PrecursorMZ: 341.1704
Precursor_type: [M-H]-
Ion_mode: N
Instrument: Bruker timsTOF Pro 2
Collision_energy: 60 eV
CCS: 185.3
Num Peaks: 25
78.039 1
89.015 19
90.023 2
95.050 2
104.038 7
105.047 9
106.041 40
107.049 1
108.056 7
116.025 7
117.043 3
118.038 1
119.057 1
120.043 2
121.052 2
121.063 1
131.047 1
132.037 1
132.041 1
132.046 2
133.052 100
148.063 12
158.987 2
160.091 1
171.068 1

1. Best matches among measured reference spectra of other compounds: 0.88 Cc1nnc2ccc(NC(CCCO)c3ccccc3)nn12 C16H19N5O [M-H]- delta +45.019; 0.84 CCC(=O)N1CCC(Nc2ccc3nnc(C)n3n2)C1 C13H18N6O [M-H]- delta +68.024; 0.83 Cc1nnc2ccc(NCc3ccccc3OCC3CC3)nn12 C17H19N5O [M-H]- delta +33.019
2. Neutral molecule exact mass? 342.1780
3. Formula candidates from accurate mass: C15H21F3N6 (-0.9 ppm), C10H27FN8S2 (-2.2 ppm), C20H26N2OS (+3.2 ppm), C15H26F4N2S (+7.0 ppm), C12H25ClF2N6O (+8.9 ppm); 45 CHNOPSFCl formulas within 10 ppm
4. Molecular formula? C15H21F3N6
5. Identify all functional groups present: tertiary amine, piperidine, trifluoromethyl
6. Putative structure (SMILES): Cc1nnc2ccc(NCCC3CCN(CC(F)(F)F)CC3)nn12
